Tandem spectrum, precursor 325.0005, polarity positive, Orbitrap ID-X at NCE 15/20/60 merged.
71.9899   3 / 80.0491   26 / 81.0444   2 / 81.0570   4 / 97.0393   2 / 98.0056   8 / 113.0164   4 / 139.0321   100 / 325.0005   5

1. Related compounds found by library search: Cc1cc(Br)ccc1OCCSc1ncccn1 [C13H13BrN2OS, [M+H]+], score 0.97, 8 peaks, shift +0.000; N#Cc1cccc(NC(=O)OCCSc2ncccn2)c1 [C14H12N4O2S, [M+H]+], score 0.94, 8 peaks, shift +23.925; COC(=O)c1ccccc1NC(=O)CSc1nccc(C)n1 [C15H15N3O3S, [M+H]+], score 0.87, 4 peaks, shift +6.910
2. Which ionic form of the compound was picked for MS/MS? [M+H]+
3. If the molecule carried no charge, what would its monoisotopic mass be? 323.9932
4. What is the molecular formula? C13H13BrN2OS
5. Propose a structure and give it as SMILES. Cc1ccc(OCCSc2ncccn2)c(Br)c1
